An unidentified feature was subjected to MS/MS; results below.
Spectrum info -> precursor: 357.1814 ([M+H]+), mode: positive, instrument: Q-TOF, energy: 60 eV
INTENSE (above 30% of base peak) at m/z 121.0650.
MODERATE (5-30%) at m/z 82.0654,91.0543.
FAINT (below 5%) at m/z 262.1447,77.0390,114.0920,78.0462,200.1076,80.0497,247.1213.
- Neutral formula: C20H24N2O4
- Structural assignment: C(C(=O)N1CC(OC)CC1COc1cccnc1)c1ccc(OC)cc1
